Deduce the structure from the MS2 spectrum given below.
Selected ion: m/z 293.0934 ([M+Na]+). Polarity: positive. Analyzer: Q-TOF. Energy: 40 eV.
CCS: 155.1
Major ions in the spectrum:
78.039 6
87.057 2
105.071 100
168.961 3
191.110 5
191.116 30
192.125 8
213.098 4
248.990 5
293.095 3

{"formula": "C12H18N2O3S", "name": "3-(2-methanesulfonylethyl)-1-(2-phenylethyl)urea", "smiles": "CS(=O)(=O)CCNC(=O)NCCc1ccccc1"}
